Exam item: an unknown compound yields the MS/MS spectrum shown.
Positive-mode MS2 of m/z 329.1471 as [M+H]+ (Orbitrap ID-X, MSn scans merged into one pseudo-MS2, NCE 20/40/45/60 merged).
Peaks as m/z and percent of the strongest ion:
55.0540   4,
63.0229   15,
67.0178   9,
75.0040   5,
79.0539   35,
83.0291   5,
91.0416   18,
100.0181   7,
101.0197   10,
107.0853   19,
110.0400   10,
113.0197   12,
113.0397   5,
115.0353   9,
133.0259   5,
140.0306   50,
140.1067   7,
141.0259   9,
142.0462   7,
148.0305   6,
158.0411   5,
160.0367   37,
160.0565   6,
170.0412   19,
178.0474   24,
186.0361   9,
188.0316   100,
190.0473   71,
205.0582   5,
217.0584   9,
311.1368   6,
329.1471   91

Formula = C16H19F3N2O2
Smiles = Cc1nc(C(F)(F)F)ccc1C(=O)N1CCC(O)C12CCCC2
